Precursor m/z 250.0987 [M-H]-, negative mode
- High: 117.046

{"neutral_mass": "251.1059", "formula": "C15H13N3O", "fragments": "117.046 C7H5N2-", "smiles": "O=C(NCc1ccccc1)c1c[nH]c2ncccc12", "instrument": "Orbitrap ID-X", "collision_energy": "45% (normalized)"}
